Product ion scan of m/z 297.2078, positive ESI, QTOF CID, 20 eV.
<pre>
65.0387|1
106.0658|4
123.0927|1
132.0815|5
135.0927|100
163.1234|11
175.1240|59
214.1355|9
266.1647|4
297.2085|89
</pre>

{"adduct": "[M+H]+", "formula": "C18H24N4", "fragments": "175.1240 C11H15N2+, 163.1234 C10H15N2+, 135.0927 C8H11N2+, 132.0815 C9H10N+, 106.0658 C7H8N+", "smiles": "Cc1ccc(CNCC2CCN(C)C2c2cccnc2)nc1"}
